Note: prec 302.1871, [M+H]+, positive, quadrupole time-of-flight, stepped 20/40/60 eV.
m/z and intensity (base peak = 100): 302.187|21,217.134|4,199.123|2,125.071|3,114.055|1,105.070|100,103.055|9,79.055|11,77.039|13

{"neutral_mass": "301.1790", "precursor_ion": "C17H24N3O2+", "fragments": "105.070 C8H9+, 79.055 C6H7+, 77.039 C6H5+", "diagnostic_ions": "77.039 = phenyl", "formula": "C17H23N3O2", "rdbe": "8", "groups": "secondary amine; benzene ring; pyrazole", "smiles": "CCn1cc(OC2COCC2NCc2cccc(C)c2)cn1"}
